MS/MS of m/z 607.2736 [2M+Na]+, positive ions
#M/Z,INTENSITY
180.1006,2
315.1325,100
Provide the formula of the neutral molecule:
C15H20N2O4
Connectivity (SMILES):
Cc1cnc(C(=O)N2CCOC3(CCCOC3)C2)c(O)c1
Instrument:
Bruker timsTOF Pro 2
Energy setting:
40 eV
CCS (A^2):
231.7
